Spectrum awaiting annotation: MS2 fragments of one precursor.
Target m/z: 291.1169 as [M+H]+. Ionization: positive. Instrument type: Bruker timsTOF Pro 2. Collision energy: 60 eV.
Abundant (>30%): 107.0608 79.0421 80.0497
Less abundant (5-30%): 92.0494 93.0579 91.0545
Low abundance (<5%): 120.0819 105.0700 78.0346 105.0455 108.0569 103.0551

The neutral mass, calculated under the [M+H]+ assumption, is 291.1169 - 1.0073 = 290.1096 Da.
Considering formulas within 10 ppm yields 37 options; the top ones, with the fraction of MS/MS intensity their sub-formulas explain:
C8H18N8S2 +0.1 ppm, 100%
C13H12F2N6 +1.6 ppm, 100%
C10H13F3N6O -2.3 ppm, 100%
C15H18N2O2S +2.5 ppm, 100%
Candidates C15H18N2O2S and C8H18N8S2 explain the spectrum equally; C15H18N2O2S is correct (+2.5 ppm, RDBE 8).
Subformula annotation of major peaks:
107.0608 C6H7N2+, loss of C9H12O2S
93.0579 C6H7N+, loss of C9H12NO2S
92.0494 C6H6N+, loss of C9H13NO2S
80.0497 C5H6N+, loss of C10H13NO2S
79.0421 C5H5N+, loss of C10H14NO2S
Substructure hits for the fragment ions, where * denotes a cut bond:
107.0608 *NCc1cccnc1
93.0579 *Cc1cccnc1
92.0494 *Cc1cccnc1
80.0497 *c1cccnc1
We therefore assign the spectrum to Cc1cc(C)c(S(=O)(=O)NCc2cccnc2)cc1C, a compound of formula C15H18N2O2S.
